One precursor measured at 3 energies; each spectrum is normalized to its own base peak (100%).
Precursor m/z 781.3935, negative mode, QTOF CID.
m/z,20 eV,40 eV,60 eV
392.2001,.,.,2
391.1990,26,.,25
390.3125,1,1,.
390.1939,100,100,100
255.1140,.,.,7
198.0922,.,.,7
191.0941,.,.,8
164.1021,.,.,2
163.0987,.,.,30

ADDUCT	[2M-H]-
FORMULA	C22H25N5O2
SMILES	Cc1cccc(Oc2ccc(NC(=O)CN3CCCC(c4nnc[nH]4)C3)cc2)c1
NAME	N-[4-(3-methylphenoxy)phenyl]-2-[3-(4H-1,2,4-triazol-3-yl)piperidin-1-yl]acetamide
